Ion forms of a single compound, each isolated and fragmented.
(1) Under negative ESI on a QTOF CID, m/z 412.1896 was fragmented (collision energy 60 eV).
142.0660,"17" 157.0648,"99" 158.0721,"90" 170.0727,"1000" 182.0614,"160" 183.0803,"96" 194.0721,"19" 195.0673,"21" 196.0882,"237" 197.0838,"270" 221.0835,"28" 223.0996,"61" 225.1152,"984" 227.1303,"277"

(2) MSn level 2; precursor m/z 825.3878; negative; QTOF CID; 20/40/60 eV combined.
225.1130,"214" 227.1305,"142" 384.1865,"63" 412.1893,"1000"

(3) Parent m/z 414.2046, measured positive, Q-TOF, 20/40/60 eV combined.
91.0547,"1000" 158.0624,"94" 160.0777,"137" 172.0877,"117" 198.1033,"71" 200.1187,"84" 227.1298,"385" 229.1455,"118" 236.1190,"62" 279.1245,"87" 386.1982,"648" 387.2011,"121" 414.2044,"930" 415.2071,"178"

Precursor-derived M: 413.1969 from 412.1896 as [M-H]-, 413.1975 from 825.3878 as [2M-H]-, 413.1973 from 414.2046 as [M+H]+.
Formula: C23H23N7O
Fragments: from the [M+H]+ precursor, 229.1455 C13H17N4+, 227.1298 C13H15N4+, 200.1187 C12H14N3+, 172.0877 C10H10N3+, 91.0547 C7H7+
Smiles: O=C(c1cn(Cc2ccccc2)nn1)N1CCCC(c2n[nH]c(-c3ccccc3)n2)C1
Name: 1-(1-benzyl-1H-1,2,3-triazole-4-carbonyl)-3-(5-phenyl-1H-1,2,4-triazol-3-yl)piperidine
